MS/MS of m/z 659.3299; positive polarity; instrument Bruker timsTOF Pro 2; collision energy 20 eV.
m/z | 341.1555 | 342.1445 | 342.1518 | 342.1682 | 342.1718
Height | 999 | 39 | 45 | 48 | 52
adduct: [2M+Na]+
formula: C16H22N4O3
